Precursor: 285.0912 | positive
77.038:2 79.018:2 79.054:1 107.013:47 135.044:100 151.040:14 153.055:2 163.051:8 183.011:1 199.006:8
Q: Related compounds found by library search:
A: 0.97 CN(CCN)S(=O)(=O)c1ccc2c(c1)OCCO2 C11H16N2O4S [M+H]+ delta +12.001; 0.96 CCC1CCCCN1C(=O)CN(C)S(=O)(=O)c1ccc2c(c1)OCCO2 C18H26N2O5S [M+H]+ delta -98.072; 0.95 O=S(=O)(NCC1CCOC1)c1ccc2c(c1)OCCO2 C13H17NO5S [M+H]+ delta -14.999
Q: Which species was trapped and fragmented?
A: [M+H]+
Q: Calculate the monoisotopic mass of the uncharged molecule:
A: 284.0831
Q: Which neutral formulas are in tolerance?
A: C12H16N2O4S (+3.0 ppm), C10H18FO6P (+5.0 ppm), C15H12F4O (+5.3 ppm); 41 CHNOPSFCl formulas within 10 ppm
Q: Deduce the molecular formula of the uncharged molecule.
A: C12H16N2O4S
Q: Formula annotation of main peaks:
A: 199.006 C8H7O4S+; 135.044 C8H7O2+; 107.013 C6H3O2+
Q: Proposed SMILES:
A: NC1CCN(S(=O)(=O)c2ccc3c(c2)OCCO3)C1
Q: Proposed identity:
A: (3R)-1-(2,3-dihydro-1,4-benzodioxine-6-sulfonyl)pyrrolidin-3-amine
Q: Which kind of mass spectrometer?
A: Bruker timsTOF Pro 2
Q: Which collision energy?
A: 40 eV
Q: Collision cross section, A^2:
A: 167.1
